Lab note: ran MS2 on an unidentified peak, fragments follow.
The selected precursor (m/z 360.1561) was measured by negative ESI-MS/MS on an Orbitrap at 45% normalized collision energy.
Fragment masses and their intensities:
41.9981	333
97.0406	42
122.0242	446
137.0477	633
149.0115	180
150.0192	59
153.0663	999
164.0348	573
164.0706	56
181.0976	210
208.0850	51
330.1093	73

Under [M-H]-, neutral M equals 360.1561 + 1.0073 = 361.1634 Da.
Candidates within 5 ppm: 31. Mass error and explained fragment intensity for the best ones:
C18H23N3O5 -1.1 ppm, 98%
C13H24ClN7O3 +1.3 ppm, 98%
C11H23N9O3S -3.0 ppm, 98%
C11H20FN9O4 +3.2 ppm, 98%
Rather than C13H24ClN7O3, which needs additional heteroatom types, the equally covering C18H23N3O5 is selected (-1.1 ppm, RDBE 9).
MS2 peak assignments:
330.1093 C16H16N3O5-, loss of C2H6
181.0976 C9H13N2O2-, loss of C9H9NO3
164.0348 C8H6NO3-, loss of C10H16N2O2
153.0663 C7H9N2O2-, loss of C11H13NO3
150.0192 C7H4NO3-, loss of C11H18N2O2
149.0115 C7H3NO3-, loss of C11H19N2O2
137.0477 C7H7NO2-, loss of C11H15N2O3
122.0242 C6H4NO2-, loss of C12H18N2O3
41.9981 CNO-, loss of C17H22N2O4; cyanate
Best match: COc1ccc(NC(=O)C(C)N2C(=O)NC3(CCCC3)C2=O)cc1OC [C18H23N3O5]
Stereo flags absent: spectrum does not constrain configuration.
